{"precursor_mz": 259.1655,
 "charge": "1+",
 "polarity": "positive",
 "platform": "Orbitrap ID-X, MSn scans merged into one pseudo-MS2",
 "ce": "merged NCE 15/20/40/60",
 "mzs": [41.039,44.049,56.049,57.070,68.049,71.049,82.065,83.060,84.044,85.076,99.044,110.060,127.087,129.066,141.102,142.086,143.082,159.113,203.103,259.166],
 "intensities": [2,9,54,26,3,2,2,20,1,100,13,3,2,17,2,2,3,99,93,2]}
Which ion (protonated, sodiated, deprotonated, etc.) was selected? [M+H]+
Formula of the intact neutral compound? C12H22N2O4
Which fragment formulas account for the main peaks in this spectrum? 203.103 C8H15N2O4+; 159.113 C7H15N2O2+; 85.076 C4H9N2+
Functional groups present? ester, methoxy, secondary amine, carbamate, piperazine
Structural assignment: COC(=O)CC1CN(C(=O)OC(C)(C)C)CCN1
